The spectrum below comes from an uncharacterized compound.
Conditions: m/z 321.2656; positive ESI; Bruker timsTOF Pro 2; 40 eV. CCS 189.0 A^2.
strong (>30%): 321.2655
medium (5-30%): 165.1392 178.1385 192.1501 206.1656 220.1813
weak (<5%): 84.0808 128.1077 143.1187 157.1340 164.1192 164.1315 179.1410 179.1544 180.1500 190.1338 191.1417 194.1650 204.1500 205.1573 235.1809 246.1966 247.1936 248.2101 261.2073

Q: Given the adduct [M+H]+, what is the neutral mass? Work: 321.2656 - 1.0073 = 320.2583 Da.
Of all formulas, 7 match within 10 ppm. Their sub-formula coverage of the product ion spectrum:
C15H33FN4O2 -1.3 ppm, 8%
C18H32N4O +2.2 ppm, 93%
C16H37N2O2P -2.9 ppm, 8%
C11H29FN10 +7.0 ppm, 50%
C15H36N4OS -8.3 ppm, 9%
C11H29FN10 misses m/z 128.1077; C18H32N4O gets it as C7H14NO+.
C18H32N4O was retained as the molecular formula: +2.2 ppm, RDBE 5, best fragment agreement.
Given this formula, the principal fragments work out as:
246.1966 C15H24N3+, loss of C3H9NO
220.1813 C13H22N3+, loss of C5H11NO
206.1656 C12H20N3+, loss of C6H13NO
192.1501 C11H18N3+, loss of C7H15NO
165.1392 C10H17N2+, loss of C8H16N2O
The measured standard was 1-{4-[2,6-bis(propan-2-yl)pyrimidin-4-yl]-2-methylpiperazin-1-yl}propan-2-ol (C18H32N4O), SMILES CC(O)CN1CCN(c2cc(C(C)C)nc(C(C)C)n2)CC1C.
